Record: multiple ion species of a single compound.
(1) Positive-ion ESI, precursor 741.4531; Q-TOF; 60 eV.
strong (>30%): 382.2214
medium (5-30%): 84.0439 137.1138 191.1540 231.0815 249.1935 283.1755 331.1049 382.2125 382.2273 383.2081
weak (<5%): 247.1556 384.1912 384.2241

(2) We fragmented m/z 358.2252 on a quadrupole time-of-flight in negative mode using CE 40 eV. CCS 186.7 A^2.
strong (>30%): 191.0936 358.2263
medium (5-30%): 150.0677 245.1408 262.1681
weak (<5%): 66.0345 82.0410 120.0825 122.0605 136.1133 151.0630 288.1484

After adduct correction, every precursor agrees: 359.2319 from 741.4531 as [2M+Na]+; 359.2325 from 358.2252 as [M-H]-.
1. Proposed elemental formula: C19H29N5O2
2. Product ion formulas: from the [2M+Na]+ precursor, 382.2214 C19H29N5NaO2+, 247.1556 C13H19N4O+, 191.1540 C12H19N2+, 84.0439 C4H6NO+
3. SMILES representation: Cc1n[nH]nc1C(=O)N1CCCC2C(NC(=O)CC3(C)CC3)C(C)(C)C21
